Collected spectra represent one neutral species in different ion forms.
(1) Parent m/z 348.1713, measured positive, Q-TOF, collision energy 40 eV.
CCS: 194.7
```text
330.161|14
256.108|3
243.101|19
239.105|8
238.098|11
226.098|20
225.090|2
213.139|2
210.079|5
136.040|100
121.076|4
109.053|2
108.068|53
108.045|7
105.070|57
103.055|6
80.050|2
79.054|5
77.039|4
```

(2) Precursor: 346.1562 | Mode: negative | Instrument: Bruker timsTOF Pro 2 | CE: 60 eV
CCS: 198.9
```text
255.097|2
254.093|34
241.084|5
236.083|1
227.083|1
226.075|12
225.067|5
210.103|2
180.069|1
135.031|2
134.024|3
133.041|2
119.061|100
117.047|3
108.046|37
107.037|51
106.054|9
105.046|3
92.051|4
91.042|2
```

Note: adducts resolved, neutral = 347.1640 from 348.1713 as [M+H]+, 347.1635 from 346.1562 as [M-H]-.
{"formula": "C21H21N3O2", "fragments": "from the [M+H]+ precursor, 243.101 C13H13N3O2+, 226.098 C13H12N3O+, 136.040 C7H6NO2+, 108.068 C6H8N2+, 105.070 C8H9+", "smiles": "c1(CCNc2ccc(NC(=O)c3ccc(C)[nH]c3=O)cc2)ccccc1"}
